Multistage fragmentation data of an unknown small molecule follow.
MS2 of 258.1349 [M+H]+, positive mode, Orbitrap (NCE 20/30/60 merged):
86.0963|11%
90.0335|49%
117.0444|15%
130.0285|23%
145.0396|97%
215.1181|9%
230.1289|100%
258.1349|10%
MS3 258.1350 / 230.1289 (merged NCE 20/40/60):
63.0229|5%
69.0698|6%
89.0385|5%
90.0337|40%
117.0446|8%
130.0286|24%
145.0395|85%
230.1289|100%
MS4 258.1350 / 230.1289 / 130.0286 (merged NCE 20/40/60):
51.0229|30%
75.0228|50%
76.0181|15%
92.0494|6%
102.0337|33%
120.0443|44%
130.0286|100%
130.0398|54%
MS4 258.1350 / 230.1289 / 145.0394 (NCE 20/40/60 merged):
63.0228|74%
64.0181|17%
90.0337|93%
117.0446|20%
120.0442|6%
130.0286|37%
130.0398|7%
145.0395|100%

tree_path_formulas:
C13H16N5O+, minus N2 gives C13H16N3O+, minus C5H12N2 gives C8H4NO+
{"formula": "C13H15N5O", "smiles": "O=C(c1ccc(-c2nn[nH]n2)cc1)N1CCCC1C"}
